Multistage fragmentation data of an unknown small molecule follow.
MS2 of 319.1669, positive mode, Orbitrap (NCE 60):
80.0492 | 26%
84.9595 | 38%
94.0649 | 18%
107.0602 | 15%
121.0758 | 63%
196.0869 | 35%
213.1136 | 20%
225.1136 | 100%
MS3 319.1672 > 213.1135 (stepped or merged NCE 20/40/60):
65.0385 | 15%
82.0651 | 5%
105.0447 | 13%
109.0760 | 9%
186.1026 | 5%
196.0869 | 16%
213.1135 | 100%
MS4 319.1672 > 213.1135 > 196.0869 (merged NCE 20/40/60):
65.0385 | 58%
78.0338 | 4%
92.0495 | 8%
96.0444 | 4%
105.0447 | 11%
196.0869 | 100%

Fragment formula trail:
C18H19N6+ -(C6H6N2)-> C12H13N4+ -(H3N)-> C12H10N3+
Question: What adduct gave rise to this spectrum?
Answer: [M+H]+
Question: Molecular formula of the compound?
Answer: C18H18N6
Question: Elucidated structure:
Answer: c1cncc(-c2nc3c(c(N4CCc5cn[nH]c5C4)n2)CCC3)c1
